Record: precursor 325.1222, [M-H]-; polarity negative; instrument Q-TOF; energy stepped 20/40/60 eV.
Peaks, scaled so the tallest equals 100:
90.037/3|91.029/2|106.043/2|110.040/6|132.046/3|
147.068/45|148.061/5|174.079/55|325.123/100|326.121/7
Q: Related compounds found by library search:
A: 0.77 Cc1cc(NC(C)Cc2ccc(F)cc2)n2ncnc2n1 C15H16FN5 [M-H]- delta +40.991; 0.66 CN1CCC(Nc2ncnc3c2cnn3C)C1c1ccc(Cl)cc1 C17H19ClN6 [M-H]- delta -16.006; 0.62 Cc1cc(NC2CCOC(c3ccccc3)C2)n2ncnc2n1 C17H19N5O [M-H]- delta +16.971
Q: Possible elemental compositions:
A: C16H15FN6O (+1.0 ppm), C15H22N2O4S (-1.7 ppm), C17H23ClO4 (+3.0 ppm), C14H25F2O2PS (+4.2 ppm), C18H24ClFS (+7.2 ppm); 53 CHNOPSFCl formulas within 10 ppm
Q: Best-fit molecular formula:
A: C16H15FN6O
Q: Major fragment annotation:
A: 148.061 C6H6N5-, 147.068 C7H7N4-, 132.046 C8H6NO-, 110.040 C6H5FN-
Q: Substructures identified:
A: lactam, benzene ring, pyrazole, pyrimidine, aryl fluoride
Q: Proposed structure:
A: Cn1ncc2c(NC3CCN(c4ccccc4F)C3=O)ncnc21
